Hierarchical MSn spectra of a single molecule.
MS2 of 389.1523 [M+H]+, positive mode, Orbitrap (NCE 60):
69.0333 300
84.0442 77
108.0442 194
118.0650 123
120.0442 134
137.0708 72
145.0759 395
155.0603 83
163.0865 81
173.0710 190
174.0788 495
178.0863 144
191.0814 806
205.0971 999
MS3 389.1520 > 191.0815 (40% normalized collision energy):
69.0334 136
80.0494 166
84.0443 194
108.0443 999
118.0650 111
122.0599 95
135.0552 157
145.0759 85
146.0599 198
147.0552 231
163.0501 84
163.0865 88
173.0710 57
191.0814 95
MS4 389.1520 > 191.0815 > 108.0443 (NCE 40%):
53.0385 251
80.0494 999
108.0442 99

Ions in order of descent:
C20H25N2O4S+ -(C10H14O2S)-> C10H11N2O2+
1. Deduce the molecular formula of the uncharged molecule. C20H24N2O4S
2. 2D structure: COc1ccc(NS(=O)(=O)c2c(C)cc(C)cc2C)cc1N1CCCC1=O
